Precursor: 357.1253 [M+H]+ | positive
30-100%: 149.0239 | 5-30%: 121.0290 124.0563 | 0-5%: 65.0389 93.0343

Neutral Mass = 356.1172
Formula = C19H17FN2O4
Fragments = 124.0563 C7H7FN+, 121.0290 C7H5O2+
Smiles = CN(C(=O)c1ccc(C(=O)O)cc1)C1CCN(c2ccccc2F)C1=O
Instrument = Bruker timsTOF Pro 2
Collision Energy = 40 eV
Ccs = 184.6
